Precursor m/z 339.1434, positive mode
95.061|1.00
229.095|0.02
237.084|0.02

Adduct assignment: [M+H]+. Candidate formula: C16H17F3N4O. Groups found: lactam; tertiary amine; benzene ring; piperazine; pyrazole; trifluoromethyl. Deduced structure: Cn1cc(CN2CCNC(=O)C2c2ccccc2C(F)(F)F)cn1. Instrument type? Bruker timsTOF Pro 2. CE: 40 eV. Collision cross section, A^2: 171.5.
